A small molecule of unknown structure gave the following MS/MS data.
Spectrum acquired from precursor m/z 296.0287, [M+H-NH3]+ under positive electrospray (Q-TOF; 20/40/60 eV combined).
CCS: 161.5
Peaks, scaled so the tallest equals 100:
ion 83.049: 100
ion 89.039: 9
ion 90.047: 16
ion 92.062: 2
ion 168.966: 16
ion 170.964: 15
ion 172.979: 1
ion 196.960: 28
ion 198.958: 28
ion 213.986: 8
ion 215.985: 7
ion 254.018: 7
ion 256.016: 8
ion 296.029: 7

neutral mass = 312.0473
precursor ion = C13H15BrNO2+
fragments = 196.960 C8H6BrO+, 168.966 C7H6Br+, 83.049 C5H7O+
formula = C13H17BrN2O2
rdbe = 6
groups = amide; benzene ring; aryl bromide
smiles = Cc1cc(Br)cc(C(=O)NC(C)(C)CC(N)=O)c1
